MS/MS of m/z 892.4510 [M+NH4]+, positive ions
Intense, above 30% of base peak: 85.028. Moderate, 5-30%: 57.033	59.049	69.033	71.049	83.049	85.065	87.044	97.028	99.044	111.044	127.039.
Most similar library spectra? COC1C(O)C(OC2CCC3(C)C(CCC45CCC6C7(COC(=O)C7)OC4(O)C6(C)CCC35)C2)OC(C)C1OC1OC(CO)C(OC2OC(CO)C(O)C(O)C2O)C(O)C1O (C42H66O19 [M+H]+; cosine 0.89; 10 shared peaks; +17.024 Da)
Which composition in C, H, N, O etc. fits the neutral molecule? C42H66O19
Which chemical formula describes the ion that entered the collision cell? C42H70NO19+
Which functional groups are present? lactone; alcohol; methoxy; glycoside; steroid-type tetracycle
Elucidated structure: C1(O)C(CO)OC(OC2C(CO)OC(OC3C(C)OC(OC4CCC5(C)C(CCC6C5CCC57COC8(COC(=O)C8)C5CCC67O)C4)C(O)C3OC)C(O)C2O)C(O)C1O
Which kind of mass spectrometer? Orbitrap ID-X
CE: NCE 60
